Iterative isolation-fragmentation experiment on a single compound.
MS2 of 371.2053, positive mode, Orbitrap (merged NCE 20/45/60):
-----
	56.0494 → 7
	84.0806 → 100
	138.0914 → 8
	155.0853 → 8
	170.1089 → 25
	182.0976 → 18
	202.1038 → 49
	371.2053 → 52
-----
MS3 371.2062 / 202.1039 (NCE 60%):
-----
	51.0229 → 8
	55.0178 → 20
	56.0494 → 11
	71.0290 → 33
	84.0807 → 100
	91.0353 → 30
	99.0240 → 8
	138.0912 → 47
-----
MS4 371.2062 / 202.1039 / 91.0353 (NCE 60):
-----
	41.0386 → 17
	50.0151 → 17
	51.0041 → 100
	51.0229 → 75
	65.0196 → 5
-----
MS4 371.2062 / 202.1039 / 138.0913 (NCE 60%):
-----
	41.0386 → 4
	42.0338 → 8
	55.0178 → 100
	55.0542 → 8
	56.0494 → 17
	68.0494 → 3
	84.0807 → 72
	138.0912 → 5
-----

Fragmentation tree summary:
C18H26F3N4O+, minus C8H12FN3 gives C10H14F2NO+, minus C6H9NO gives C4H5F2+
C18H26F3N4O+, minus C8H12FN3 gives C10H14F2NO+, minus C2H2F2 gives C8H12NO+
Precursor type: [M+H]+
Identify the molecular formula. C18H25F3N4O
SMILES: c1(N(C)C2CCCN(C(=O)C3CC(F)(F)C3)C2)ncnc(C(C)C)c1F
